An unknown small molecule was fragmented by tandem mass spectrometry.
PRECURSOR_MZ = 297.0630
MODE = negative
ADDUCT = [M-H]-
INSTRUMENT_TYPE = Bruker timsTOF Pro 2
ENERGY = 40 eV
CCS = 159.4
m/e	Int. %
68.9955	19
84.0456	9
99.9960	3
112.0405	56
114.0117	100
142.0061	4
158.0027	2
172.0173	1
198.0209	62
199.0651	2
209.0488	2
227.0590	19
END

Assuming [M-H]-, subtracting the adduct gives 297.0630 + 1.0073 = 298.0703 Da for the neutral.
Accurate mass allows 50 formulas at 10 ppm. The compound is C11H14ClF3N2O2 (+2.3 ppm, 4 rings plus double bonds).
Product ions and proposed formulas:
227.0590 C10H12ClN2O2-, loss of CHF3
198.0209 C8H7ClN2O2-, loss of C3H6F3
142.0061 C6H5ClNO-, loss of C5H8F3NO
114.0117 C5H5ClN-, loss of C6H8F3NO2
112.0405 C5H6NO2-, loss of C6H7ClF3N
84.0456 C4H6NO-, loss of C7H7ClF3NO
68.9955 CF3-, loss of C10H13ClN2O2
Bond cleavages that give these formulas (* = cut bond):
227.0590 *C(O)C(CC)NC(=O)c1cc(Cl)cn1C
198.0209 *C(O)C(*)NC(=O)c1cc(Cl)cn1C
142.0061 *C(=O)c1cc(Cl)cn1C
114.0117 *c1cc(Cl)cn1C
Hit: 4-chloro-1-methyl-N-(1,1,1-trifluoro-2-hydroxypentan-3-yl)-1H-pyrrole-2-carboxamide, C11H14ClF3N2O2, CCC(NC(=O)c1cc(Cl)cn1C)C(O)C(F)(F)F
